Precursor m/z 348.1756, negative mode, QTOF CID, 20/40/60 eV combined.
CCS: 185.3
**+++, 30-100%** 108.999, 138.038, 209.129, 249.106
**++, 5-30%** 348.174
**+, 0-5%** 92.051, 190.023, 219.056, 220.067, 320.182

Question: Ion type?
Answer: [M-H]-
Question: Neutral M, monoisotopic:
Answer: 349.1824
Question: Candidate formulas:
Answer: C18H27N3O2S (+1.4 ppm), C17H29ClFNO3 (+2.5 ppm), C15H25F6NO (-3.3 ppm), C18H24FN3O3 (+7.8 ppm); 38 CHNOPSFCl formulas within 10 ppm
Question: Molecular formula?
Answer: C18H27N3O2S
Question: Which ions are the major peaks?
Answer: 249.106 C13H17N2OS-, 220.067 C11H12N2OS-, 209.129 C11H17N2O2-, 138.038 C7H8NS-, 108.999 C5H3NS-
Question: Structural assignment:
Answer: c1(SCC)cc(C(=O)N2CCCCC2C(=O)NC(C)(C)C)ccn1
